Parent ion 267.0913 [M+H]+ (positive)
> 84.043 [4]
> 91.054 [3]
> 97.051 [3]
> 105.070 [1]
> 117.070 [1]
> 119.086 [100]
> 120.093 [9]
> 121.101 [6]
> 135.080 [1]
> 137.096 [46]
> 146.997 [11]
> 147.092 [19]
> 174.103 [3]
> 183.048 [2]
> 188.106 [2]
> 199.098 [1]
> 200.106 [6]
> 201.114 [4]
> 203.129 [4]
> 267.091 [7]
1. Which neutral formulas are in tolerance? C12H20Cl2O2 (0.0 ppm), C11H14N4O2S (+1.0 ppm), C10H16ClFN2O3 (+2.5 ppm), C9H16FN2O4P (+3.2 ppm), C6H15ClN8S (+4.3 ppm); 11 CHNOPSFCl formulas within 5 ppm
2. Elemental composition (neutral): C11H14N4O2S
3. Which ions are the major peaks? 146.997 C2H3N4O2S+; 121.101 C9H13+; 120.093 C9H12+; 119.086 C9H11+; 84.043 C2H4N4+
4. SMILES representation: c1c(C)cc(C)c(S(=O)(=O)Nc2ncn[nH]2)c1C
5. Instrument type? Orbitrap ID-X
6. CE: 30% (normalized)
